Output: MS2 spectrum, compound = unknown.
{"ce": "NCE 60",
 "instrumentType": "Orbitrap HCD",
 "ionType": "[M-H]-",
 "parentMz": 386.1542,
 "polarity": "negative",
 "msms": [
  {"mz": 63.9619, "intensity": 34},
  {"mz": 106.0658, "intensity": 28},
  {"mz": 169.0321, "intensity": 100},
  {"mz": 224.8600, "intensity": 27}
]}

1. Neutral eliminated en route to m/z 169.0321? C12H15N3O
2. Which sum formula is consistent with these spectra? C20H25N3O3S
3. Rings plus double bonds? 10
4. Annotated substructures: amide; aniline nitrogen; sulfonamide; benzene ring; piperazine
5. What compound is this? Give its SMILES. Cc1ccc(C)cc1S(=O)(=O)NCC(=O)N1CCN(c2ccccc2)CC1
